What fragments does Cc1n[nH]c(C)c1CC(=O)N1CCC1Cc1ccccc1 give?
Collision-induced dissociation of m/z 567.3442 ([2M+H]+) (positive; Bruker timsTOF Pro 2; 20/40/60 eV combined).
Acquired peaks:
284.176: 1.000 C17H22N3O+; 166.098: 0.026 C8H12N3O+; 148.113: 0.053 C10H14N+; 137.071: 0.046 C7H9N2O+
131.086: 0.052 C10H11+; 109.077: 0.177 C6H9N2+
